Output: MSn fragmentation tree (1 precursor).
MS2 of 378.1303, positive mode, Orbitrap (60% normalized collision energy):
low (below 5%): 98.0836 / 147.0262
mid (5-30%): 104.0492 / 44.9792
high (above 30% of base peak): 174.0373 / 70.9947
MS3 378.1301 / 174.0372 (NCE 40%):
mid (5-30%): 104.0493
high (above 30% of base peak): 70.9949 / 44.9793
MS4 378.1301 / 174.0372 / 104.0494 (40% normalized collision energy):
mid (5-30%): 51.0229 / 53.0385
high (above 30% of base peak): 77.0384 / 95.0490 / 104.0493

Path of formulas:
C18H24N3O2S2+, minus C8H16N2O2S gives C10H8NS+
adduct: [M+H]+
formula: C18H23N3O2S2
smiles: O=S(=O)(C1CC1)N1CCCN(Cc2csc(-c3ccccc3)n2)CC1
